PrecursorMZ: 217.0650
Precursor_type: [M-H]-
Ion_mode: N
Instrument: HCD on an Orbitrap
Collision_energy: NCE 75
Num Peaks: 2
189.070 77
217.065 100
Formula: C16H10O. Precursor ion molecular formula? C16H9O-. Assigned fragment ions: 189.070 C15H9-. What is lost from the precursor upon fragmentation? CO (carbon monoxide) to 189.070. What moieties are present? phenol; benzene ring. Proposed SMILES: Oc1ccc2ccc3cccc4ccc1c2c34. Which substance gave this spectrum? 1-HYDROXYPYRENE.
